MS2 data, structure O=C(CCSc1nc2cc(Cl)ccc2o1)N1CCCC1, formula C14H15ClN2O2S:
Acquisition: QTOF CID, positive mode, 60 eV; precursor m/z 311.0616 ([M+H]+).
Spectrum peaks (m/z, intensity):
strong (>30%): 72.082 126.092 185.978
medium (5-30%): 70.067 111.000
weak (<5%): 75.024 98.060 98.097 99.001 126.995 142.006 151.010
CCS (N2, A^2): 171.3
